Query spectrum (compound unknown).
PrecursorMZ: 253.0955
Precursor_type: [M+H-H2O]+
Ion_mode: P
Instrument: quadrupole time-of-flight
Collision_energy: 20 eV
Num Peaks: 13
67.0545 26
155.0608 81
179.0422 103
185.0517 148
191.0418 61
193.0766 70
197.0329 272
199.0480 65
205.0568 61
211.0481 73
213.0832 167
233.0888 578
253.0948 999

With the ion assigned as [M+H-H2O]+, the free molecule has mass 253.0955 + 17.0033 = 270.0988.
Of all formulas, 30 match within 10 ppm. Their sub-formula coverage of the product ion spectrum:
C8H19FN4OS2 +1.3 ppm, 69%
C13H13F3N2O +2.9 ppm, 77%
C7H15FN4O6 +4.5 ppm, 73%
C10H20ClFN2OS +7.0 ppm, 51%
Final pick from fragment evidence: C13H13F3N2O, at +2.9 ppm, RDBE 7.
Key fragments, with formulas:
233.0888 C13H11F2N2+, loss of hydrogen fluoride (FH)
213.0832 C13H10FN2+, loss of F2H2
197.0329 C9H4F3N2+, loss of C4H8
179.0422 C9H5F2N2+, loss of C4H7F
155.0608 C10H7N2+, loss of C3H5F3
Answer: C13H13F3N2O, N#Cc1ccc(C(F)(F)F)c(NCC(O)C2CC2)c1
